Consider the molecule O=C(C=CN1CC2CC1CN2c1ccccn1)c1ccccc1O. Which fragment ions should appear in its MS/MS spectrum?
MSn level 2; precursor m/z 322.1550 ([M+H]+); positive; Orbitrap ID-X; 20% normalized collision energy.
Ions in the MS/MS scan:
dominant: [147.0443 176.1187]
minor: [159.0920 202.1346]
